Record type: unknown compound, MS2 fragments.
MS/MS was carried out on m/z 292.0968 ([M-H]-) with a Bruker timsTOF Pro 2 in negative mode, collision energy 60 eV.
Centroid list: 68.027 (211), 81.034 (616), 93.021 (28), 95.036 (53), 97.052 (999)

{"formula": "C13H16ClN5O", "smiles": "n1nc[nH]c1CNC(=O)C(c1ccc(Cl)cc1)N(C)C", "name": "2-(4-chlorophenyl)-2-(dimethylamino)-N-[(4H-1,2,4-triazol-3-yl)methyl]acetamide"}
